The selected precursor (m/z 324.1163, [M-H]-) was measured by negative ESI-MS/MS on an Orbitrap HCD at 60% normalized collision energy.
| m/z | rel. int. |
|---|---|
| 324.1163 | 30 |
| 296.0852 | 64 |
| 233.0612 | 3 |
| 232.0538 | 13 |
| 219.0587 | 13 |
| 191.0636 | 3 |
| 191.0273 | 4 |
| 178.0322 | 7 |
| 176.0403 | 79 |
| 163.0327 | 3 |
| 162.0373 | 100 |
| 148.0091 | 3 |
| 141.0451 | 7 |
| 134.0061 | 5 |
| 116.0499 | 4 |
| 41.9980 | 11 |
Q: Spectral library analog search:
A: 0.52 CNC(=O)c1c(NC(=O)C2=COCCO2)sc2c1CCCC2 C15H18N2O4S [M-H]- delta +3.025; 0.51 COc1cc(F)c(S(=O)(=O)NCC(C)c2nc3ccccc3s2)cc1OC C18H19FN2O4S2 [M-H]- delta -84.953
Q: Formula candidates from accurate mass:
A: C12H22Cl2FN5 (-0.2 ppm), C8H17F2N9OS (-2.8 ppm), C18H19N3OS (-4.0 ppm); 27 CHNOPSFCl formulas within 5 ppm
Q: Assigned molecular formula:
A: C18H19N3OS
Q: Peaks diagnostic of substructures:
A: 41.9980 = cyanate
Q: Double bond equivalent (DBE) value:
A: 11
Q: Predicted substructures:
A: benzene ring; thiophene; pyrimidine
Q: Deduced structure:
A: n1c(NCc2ccccc2)n(C)c(=O)c2c3c(sc12)CCCC3
